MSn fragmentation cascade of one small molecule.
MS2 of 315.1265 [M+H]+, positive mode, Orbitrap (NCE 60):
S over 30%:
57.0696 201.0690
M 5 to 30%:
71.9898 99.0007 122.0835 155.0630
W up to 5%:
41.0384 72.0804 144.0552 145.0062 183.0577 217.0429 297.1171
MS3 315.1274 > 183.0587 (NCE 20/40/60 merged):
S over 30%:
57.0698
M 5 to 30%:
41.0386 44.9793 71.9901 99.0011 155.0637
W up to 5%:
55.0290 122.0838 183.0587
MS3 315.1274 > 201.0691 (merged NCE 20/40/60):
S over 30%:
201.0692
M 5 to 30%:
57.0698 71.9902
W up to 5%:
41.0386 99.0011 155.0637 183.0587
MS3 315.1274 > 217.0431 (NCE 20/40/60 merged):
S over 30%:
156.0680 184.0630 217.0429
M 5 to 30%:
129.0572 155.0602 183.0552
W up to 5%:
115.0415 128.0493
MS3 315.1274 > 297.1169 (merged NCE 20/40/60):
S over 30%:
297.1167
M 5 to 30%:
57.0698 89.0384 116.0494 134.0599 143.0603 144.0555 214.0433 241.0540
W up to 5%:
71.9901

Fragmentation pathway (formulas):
C16H19N4OS+ -(C8H8N2)-> C8H11N2OS+
C16H19N4OS+ -(H2O)-> C16H17N4S+
Question: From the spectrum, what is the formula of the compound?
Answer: C16H18N4OS
Question: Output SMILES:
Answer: CC(C)CNc1nc(C(=O)Nc2cccc3[nH]ccc23)cs1
